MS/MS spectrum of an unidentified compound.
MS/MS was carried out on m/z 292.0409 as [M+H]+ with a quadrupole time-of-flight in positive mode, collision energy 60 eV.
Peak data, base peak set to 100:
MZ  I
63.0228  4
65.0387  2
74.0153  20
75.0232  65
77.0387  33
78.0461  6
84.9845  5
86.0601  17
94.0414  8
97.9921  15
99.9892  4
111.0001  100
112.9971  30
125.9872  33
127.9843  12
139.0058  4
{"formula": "C11H14ClNO4S", "smiles": "COc1ccc(Cl)cc1S(=O)(=O)N1CCOCC1"}
